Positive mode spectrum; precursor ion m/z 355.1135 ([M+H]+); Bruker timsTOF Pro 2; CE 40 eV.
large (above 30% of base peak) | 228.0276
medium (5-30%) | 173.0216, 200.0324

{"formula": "C14H13F3N6O2", "fragments": "228.0276 C10H5F3NO2+, 200.0324 C9H5F3NO+", "rdbe": "10", "groups": "amide, benzene ring, indole, trifluoromethyl", "smiles": "CC(NC(=O)c1cc2ccc(OC(F)(F)F)cc2[nH]1)c1nnnn1C"}
